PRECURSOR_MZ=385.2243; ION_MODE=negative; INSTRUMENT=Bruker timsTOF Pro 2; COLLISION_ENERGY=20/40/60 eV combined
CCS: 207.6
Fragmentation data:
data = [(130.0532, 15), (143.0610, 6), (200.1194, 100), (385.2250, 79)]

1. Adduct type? [M-H]-
2. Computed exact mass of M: 386.2318
3. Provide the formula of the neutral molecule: C21H30N4O3
4. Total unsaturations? 9
5. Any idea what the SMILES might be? N1(c2cccc3[nH]ccc23)CCN(C(=O)NC(COC)C2CCOCC2)CC1
